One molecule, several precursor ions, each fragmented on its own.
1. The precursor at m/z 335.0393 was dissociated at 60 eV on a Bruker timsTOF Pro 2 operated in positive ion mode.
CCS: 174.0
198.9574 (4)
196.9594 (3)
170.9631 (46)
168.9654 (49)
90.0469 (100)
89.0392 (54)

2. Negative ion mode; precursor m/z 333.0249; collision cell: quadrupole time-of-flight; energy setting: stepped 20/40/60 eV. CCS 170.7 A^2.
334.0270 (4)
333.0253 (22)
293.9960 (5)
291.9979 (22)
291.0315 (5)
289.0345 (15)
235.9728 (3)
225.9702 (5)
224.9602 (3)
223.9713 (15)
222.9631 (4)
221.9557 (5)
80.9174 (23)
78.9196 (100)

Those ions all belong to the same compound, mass 334.0320 from 335.0393 as [M+H]+, 334.0322 from 333.0249 as [M-H]-.
Formula: C15H15BrN2O2
Fragments: from the [M+H]+ precursor, 196.9594 C8H6BrO+; 168.9654 C7H6Br+; 90.0469 C7H6+; 89.0392 C7H5+
Smiles: Cc1noc(C2CC2)c1NC(=O)c1cccc(Br)c1C
